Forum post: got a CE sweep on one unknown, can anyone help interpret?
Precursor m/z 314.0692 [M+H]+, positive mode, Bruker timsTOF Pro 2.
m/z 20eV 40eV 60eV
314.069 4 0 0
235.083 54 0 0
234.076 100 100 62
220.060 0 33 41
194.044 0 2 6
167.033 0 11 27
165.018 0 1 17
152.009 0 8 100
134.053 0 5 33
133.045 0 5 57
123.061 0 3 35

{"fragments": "235.083 C13H14FNS+; 234.076 C13H13FNS+; 220.060 C12H11FNS+", "formula": "C14H16FNO2S2", "smiles": "Cc1sc(C(C)(C)S(C)(=O)=O)nc1-c1ccc(F)cc1"}
